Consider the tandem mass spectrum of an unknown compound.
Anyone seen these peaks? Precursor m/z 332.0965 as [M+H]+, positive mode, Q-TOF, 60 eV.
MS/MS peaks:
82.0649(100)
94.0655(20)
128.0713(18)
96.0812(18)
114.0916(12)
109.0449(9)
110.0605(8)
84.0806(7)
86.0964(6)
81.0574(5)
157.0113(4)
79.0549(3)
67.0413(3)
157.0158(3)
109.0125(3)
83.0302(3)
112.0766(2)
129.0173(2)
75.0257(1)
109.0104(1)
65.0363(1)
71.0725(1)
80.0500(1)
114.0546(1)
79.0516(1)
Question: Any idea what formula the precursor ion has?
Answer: C14H19FNO5S+
Question: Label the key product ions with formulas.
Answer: 128.0713 C6H10NO2+, 114.0916 C6H12NO+, 110.0605 C6H8NO+, 109.0449 C7H6F+, 96.0812 C6H10N+, 94.0655 C6H8N+, 84.0806 C5H10N+, 82.0649 C5H8N+
Question: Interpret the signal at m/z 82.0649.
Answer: C5H8N+
Question: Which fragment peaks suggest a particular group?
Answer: 109.0449 = fluorobenzyl
Question: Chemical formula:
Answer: C14H18FNO5S
Question: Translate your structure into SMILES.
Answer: Cc1ccc(S(=O)(=O)N2CC(C)(C)OCC2C(=O)O)cc1F
